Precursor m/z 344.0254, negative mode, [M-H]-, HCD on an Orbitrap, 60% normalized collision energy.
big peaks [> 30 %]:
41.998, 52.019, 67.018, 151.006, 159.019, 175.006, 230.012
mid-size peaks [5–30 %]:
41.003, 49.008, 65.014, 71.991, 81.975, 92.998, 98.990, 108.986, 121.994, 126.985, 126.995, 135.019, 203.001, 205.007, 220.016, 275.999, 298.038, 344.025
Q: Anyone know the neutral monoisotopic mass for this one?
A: 345.0339
Q: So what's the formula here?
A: C16H12ClN3O2S
Q: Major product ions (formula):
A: 230.012 C11H5ClN3O-; 175.006 C9H4ClN2-; 159.019 C8H3N2O2-; 67.018 C4H3O-; 41.998 CNO-
Q: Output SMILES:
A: c12nn(-c3cccc(Cl)c3)c(NC(=O)c3ccco3)c1CSC2
